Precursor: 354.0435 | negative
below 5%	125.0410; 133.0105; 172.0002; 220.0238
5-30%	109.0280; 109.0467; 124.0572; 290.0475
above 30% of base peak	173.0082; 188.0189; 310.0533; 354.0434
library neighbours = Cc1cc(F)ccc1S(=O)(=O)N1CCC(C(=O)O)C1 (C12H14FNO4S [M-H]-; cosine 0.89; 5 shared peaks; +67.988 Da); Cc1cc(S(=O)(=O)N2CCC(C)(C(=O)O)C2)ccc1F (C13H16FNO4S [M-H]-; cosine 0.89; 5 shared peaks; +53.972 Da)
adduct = [M-H]-
candidate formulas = C13H13F4NO4S (+1.8 ppm), C9H15FN5O5PS (-2.2 ppm), C11H19Cl2F3NO2P (+7.1 ppm), C10H13F3N5O2PS (+7.9 ppm); 123 CHNOPSFCl formulas within 10 ppm
formula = C13H13F4NO4S
fragments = 310.0533 C12H12F4NO2S-; 188.0189 C7H7FNO2S-; 173.0082 C7H6FO2S-; 109.0467 C4H7F2O-; 109.0280 C4H4F3-
rdbe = 6
smiles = Cc1cc(F)cc(S(=O)(=O)N2CC(C(=O)O)C(C(F)(F)F)C2)c1
instrument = Bruker timsTOF Pro 2
collision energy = stepped 20/40/60 eV
ccs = 163.6
